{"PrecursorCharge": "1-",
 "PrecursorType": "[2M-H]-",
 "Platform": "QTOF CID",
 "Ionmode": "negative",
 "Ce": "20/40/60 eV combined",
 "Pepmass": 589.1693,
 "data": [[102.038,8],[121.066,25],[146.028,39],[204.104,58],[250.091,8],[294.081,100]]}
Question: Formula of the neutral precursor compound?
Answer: C14H17NO4S
Question: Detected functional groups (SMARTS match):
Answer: carboxylic acid; amide; methoxy; thioether; benzene ring
Question: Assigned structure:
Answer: COc1cccc(CC(=O)NC2(C(=O)O)CCSC2)c1
